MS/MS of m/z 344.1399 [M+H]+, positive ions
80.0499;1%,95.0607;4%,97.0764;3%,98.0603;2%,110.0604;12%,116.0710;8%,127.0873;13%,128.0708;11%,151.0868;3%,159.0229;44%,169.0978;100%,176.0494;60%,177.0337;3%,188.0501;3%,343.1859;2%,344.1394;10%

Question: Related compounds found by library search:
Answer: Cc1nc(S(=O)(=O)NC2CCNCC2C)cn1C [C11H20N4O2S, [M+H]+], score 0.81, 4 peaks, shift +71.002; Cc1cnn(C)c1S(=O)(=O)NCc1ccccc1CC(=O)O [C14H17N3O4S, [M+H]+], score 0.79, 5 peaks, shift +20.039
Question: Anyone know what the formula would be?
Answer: C13H21N5O4S
Question: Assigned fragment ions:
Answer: 188.0501 C6H10N3O2S+; 169.0978 C8H13N2O2+; 127.0873 C6H11N2O+; 110.0604 C6H8NO+; 95.0607 C5H7N2+
Question: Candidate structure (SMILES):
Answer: CC(=O)N1CC(NC(=O)CCNS(=O)(=O)c2cn(C)c(C)n2)C1
Question: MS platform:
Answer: Bruker timsTOF Pro 2
Question: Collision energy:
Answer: 20/40/60 eV combined
Question: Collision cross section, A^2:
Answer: 172.1
